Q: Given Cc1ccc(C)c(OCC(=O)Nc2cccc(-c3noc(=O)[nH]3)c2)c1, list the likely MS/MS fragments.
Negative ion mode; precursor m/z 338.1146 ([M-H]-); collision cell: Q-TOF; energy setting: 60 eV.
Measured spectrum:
- minor [up to 5%]: 172.0518 [C9H6N3O-] 145.0405 [C8H5N2O-]
- moderate [5 to 30%]: 175.0382 173.0342 131.0495 [C9H7O-] 104.0380
- major [over 30%]: 121.0662 [C8H9O-]
